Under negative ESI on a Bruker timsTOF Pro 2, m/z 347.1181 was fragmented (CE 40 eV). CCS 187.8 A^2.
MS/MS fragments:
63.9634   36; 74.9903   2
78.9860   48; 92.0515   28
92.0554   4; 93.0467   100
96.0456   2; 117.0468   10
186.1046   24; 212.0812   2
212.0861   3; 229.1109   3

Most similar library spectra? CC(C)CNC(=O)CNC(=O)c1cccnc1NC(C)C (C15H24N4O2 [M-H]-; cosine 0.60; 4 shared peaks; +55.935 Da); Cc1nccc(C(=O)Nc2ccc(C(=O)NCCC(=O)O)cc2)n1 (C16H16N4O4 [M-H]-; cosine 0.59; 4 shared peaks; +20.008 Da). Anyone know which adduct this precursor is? [M-H]-. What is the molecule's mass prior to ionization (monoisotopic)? 348.1256. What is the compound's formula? C16H20N4O3S. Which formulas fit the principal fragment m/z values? 229.1109 C12H13N4O-, 212.0861 C9H14N3OS-, 186.1046 C11H12N3-, 117.0468 C7H5N2-, 92.0554 C3H10NS-, 92.0515 C6H6N-, 78.9860 CH3O2S-, 63.9634 O2S-. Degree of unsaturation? 9. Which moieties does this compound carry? amide, sulfone, pyridine, pyrazole. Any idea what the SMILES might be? CC(C)c1c(C(=O)NC2CCS(=O)(=O)C2)cnn1-c1ccccn1. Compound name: N-(1,1-dioxo-1lambda6-thiolan-3-yl)-5-(propan-2-yl)-1-(pyridin-2-yl)-1H-pyrazole-4-carboxamide.
